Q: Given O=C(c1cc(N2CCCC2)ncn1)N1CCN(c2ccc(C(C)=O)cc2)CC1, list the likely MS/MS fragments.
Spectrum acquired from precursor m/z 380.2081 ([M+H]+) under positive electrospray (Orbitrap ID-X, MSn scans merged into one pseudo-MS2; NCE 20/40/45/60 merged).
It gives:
- 45.034;6.9
- 52.018;10.5
- 79.029;10.4
- 121.076;55.6
- 175.098;9.6
- 219.124;100.0
- 362.197;6.7
- 380.207;63.5
